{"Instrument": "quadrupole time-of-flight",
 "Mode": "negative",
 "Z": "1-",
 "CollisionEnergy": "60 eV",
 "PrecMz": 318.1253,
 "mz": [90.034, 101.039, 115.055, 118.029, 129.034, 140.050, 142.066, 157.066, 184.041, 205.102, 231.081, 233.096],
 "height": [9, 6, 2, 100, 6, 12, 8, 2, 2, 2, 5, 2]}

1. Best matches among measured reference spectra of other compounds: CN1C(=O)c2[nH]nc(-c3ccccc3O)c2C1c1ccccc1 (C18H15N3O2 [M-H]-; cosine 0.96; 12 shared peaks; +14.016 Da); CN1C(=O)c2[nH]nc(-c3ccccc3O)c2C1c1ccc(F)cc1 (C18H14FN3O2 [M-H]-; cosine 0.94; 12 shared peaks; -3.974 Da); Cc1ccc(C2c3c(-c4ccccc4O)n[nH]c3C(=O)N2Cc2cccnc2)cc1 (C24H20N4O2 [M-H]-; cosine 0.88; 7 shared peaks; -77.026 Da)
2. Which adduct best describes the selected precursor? [M-H]-
3. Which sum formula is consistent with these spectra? C19H17N3O2
4. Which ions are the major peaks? 142.066 C10H8N-, 140.050 C10H6N-, 129.034 C9H5O-
5. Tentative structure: Cc1ccc(C2c3c(-c4ccccc4O)n[nH]c3C(=O)N2C)cc1
